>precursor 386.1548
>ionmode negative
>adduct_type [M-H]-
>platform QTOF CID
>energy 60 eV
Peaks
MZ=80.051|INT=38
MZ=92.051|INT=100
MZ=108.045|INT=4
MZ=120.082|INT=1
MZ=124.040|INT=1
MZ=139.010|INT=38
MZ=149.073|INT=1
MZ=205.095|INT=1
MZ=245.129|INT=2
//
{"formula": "C20H25N3O3S", "fragments": "139.010 C6H5NOS-, 108.045 C6H6NO-, 92.051 C6H6N-, 80.051 C5H6N-", "name": "4-(4-methyl-1H-pyrrole-3-carbonyl)-9-(phenylimino)-1-oxa-9lambda6-thia-4-azaspiro[5.5]undecan-9-one", "smiles": "Cc1c[nH]cc1C(=O)N1CCOC2(CCS(=O)(=Nc3ccccc3)CC2)C1"}
